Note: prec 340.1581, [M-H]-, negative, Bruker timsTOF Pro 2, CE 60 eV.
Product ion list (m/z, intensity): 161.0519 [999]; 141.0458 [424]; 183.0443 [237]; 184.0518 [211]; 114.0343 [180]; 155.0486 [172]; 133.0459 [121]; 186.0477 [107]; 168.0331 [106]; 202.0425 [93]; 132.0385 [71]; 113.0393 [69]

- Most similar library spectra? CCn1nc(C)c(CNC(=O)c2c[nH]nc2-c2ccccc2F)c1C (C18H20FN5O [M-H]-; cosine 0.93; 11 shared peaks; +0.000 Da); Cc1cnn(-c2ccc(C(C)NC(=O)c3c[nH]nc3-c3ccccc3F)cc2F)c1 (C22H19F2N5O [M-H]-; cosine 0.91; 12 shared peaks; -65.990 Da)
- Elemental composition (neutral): C18H20FN5O
- Top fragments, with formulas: 183.0443 C10H5N3O-, 161.0519 C9H6FN2-, 141.0458 C9H5N2-
- Translate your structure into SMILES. CC(NC(=O)c1c[nH]nc1-c1ccccc1F)c1cnn(C(C)C)c1
- What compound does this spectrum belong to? 3-(2-fluorophenyl)-N-{1-[1-(propan-2-yl)-1H-pyrazol-4-yl]ethyl}-1H-pyrazole-4-carboxamide
